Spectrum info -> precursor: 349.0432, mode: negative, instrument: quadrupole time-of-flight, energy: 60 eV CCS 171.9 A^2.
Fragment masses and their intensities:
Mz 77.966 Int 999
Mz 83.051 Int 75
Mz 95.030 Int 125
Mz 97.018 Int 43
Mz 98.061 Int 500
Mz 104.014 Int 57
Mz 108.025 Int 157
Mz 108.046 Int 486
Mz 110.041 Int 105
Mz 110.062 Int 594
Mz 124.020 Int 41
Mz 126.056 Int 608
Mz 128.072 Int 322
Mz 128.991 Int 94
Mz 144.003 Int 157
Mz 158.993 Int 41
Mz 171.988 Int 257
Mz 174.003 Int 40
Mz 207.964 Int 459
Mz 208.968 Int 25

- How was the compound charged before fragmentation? [M-H]-
- Formula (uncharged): C13H16ClFN2O4S
- Propose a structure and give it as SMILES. O1CCC(CNS(=O)(=O)c2ccc(F)cc2Cl)(C(N)=O)CC1
